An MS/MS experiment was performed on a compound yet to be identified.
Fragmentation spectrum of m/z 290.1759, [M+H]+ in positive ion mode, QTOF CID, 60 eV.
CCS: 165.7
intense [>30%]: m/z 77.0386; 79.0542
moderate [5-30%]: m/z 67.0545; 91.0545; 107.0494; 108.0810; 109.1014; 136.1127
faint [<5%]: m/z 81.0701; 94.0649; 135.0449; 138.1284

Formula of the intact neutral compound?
C17H23NO3
Identify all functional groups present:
carboxylic acid; alcohol; tertiary amine; benzene ring; piperidine
In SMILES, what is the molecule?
O=C(O)C(c1ccccc1)N1CCC2(O)CCCCC2C1
Which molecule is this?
rac-2-[(4aR,8aR)-4a-hydroxy-decahydroisoquinolin-2-yl]-2-phenylacetic acid
